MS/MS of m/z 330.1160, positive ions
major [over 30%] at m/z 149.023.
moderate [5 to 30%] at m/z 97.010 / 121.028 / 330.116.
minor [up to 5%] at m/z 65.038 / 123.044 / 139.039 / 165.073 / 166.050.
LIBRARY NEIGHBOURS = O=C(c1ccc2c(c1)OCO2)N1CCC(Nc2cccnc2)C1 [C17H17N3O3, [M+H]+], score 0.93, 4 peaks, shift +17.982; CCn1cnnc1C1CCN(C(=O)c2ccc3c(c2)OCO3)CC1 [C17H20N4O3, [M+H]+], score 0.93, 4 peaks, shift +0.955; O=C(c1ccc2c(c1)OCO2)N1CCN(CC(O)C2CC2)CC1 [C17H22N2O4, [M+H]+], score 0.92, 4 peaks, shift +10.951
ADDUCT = [M+H]+
FORMULA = C18H19NO3S
FRAGMENTS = 149.023 C8H5O3+; 121.028 C7H5O2+; 97.010 C5H5S+
SMILES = O=C(NCC1(c2ccsc2)CCCC1)c1ccc2c(c1)OCO2
INSTRUMENT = Orbitrap ID-X
COLLISION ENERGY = stepped or merged NCE 20/30/60
